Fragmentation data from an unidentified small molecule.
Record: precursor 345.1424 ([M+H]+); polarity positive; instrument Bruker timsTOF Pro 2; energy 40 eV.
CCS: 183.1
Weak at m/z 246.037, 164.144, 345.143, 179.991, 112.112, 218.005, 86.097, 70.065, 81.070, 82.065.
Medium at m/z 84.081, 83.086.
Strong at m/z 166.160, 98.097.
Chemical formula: C14H24N4O2S2. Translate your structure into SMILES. NS(=O)(=O)c1cnc(NC2CCN(CC3CCCC3)CC2)s1.
